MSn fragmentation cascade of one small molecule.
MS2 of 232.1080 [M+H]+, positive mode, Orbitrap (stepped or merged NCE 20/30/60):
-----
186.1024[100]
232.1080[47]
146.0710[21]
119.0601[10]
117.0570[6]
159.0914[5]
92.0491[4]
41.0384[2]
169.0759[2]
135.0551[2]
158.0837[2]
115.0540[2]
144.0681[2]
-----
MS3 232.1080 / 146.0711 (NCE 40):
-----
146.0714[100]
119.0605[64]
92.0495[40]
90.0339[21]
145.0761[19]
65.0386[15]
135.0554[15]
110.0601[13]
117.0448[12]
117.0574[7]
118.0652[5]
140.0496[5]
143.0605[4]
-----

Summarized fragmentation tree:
C12H14N3O2+, minus C4H6O2 gives C8H8N3+
What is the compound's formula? C12H13N3O2
What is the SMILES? Cc1cnc2c(c1)c(C1CC1)nn2CC(=O)O
